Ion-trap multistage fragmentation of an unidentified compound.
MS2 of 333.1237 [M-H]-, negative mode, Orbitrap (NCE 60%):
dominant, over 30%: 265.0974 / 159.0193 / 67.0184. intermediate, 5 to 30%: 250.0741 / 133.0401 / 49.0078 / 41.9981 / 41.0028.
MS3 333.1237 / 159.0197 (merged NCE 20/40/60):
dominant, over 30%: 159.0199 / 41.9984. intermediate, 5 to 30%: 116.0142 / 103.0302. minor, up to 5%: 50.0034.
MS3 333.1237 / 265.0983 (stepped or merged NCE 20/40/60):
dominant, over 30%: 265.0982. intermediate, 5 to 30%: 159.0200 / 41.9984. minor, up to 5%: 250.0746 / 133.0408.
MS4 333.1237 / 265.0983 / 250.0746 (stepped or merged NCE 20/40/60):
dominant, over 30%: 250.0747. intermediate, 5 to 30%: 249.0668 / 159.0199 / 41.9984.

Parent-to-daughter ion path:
C20H17N2O3-, minus C12H14O gives C8H3N2O2-
C20H17N2O3-, minus C4H4O gives C16H13N2O2-, minus CH3 gives C15H10N2O2-
Formula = C20H18N2O3
Smiles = CCc1ccc(C(=O)Nc2cccc(NC(=O)c3ccco3)c2)cc1
